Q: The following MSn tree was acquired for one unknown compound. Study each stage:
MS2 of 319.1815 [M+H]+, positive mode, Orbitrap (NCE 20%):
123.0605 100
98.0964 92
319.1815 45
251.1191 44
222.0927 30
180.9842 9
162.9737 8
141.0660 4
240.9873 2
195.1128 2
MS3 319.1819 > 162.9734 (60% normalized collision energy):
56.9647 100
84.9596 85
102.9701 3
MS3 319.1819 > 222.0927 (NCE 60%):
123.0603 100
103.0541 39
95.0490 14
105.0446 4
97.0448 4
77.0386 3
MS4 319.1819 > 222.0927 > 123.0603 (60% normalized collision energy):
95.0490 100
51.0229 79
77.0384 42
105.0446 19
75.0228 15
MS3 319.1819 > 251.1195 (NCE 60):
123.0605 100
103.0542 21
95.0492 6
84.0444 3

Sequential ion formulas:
C18H24FN2O2+ -(C6H11N)-> C12H13FNO2+ -(C4H5NO2)-> C8H8F+
C18H24FN2O2+ -(C5H8)-> C13H16FN2O2+
Formula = C18H23FN2O2
Smiles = Cc1cccc(F)c1CNC(=O)C1CC(=O)N(C2CCCC2)C1
